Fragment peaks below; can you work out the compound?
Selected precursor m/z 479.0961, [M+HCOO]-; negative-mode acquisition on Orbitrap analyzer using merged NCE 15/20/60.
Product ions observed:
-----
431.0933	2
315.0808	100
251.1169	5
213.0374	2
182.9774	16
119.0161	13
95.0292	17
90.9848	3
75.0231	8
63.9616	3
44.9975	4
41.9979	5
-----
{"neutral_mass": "434.0982", "precursor_ion": "C18H24FN2O8S2-", "fragments": "41.9979 CNO-", "diagnostic_ions": "41.9979 = cyanate", "formula": "C17H23FN2O6S2", "rdbe": "7", "class": "Benzene and substituted derivatives / Benzoic acids and derivatives", "groups": "amide; tertiary amine; benzene ring; morpholine; aryl fluoride", "smiles": "O=C(NCCN1CCOCC1)c1cc(S(=O)(=O)C2CCS(=O)(=O)C2)ccc1F"}
